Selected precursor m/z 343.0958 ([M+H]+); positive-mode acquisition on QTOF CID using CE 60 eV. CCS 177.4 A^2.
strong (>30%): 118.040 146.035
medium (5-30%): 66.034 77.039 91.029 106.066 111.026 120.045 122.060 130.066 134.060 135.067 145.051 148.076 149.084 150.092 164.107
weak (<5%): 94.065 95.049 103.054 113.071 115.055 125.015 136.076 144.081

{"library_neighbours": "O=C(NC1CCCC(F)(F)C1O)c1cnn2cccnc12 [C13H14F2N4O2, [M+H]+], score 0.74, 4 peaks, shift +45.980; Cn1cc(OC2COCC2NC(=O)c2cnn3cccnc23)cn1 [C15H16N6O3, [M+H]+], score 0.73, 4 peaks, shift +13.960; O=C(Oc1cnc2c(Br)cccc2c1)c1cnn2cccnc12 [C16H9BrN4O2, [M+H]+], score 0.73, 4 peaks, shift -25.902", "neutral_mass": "342.0884", "candidate_formulas": "C17H15ClN4O2 (+0.5 ppm), C16H23O2PS2 (+2.4 ppm), C10H19F5N2OS2 (+7.7 ppm), C17H20ClFO2S (+8.4 ppm), C14H25Cl2O3P (-9.7 ppm); 103 CHNOPSFCl formulas within 10 ppm", "formula": "C17H15ClN4O2", "precursor_ion": "C17H16ClN4O2+", "fragments": "146.035 C7H4N3O+, 134.060 C8H8NO+, 118.040 C6H4N3+", "smiles": "O=C(c1cn2cccnc2n1)N1CCOC(c2ccccc2Cl)C1"}
